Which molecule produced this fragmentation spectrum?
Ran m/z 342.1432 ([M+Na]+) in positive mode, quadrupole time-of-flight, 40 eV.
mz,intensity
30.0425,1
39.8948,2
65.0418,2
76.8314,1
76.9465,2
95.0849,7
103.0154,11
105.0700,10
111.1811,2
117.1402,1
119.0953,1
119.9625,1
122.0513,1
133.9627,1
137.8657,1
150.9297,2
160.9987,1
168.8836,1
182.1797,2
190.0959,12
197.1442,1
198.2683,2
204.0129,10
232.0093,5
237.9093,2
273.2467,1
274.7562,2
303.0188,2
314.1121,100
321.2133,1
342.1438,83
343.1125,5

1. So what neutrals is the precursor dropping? C2H4 (ethylene) to 314.1121
2. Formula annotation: C16H21N3O4
3. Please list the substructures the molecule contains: ester, amide, furan, pyrazole
4. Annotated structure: CCOC(=O)c1ccc(CNC(=O)c2cc(C(C)C)n(C)n2)o1
